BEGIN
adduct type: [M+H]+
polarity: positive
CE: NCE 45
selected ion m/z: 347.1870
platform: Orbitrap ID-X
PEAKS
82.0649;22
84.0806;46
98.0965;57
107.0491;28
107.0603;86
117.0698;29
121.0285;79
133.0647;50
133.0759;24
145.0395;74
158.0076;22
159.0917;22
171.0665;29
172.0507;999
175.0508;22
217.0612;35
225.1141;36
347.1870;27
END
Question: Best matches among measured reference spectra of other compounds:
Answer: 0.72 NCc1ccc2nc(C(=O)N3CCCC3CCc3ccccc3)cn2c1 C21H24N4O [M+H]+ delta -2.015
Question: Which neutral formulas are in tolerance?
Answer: C21H22N4O (+1.0 ppm), C9H25F2N8O2P (-2.6 ppm), C11H23FN10S (-4.2 ppm), C20H26O5 (+4.9 ppm); 25 CHNOPSFCl formulas within 5 ppm
Question: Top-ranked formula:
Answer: C21H22N4O
Question: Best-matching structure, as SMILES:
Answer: CC1(c2ccccc2)CCN(C(=O)c2ccc(-n3cncn3)cc2)CC1
